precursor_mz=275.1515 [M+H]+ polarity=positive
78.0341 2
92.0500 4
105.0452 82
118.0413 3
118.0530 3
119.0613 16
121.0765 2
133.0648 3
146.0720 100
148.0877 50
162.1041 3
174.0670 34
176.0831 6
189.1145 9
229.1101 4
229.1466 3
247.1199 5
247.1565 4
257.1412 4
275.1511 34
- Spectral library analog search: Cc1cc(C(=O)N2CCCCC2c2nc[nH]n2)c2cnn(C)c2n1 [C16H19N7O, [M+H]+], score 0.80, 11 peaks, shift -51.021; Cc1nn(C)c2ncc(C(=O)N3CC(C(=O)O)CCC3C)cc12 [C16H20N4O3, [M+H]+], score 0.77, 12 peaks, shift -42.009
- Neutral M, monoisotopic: 274.1430
- Candidate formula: C14H18N4O2
- Present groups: amide, alcohol, pyridine, pyrrolidine, pyrazole
- Compound: 1-{1,6-dimethyl-1H-pyrazolo[3,4-b]pyridine-4-carbonyl}-3-methylpyrrolidin-3-ol
- Which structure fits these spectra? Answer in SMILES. Cc1cc(C(=O)N2CCC(C)(O)C2)c2cnn(C)c2n1
- Which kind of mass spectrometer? Bruker timsTOF Pro 2
- CE: 40 eV
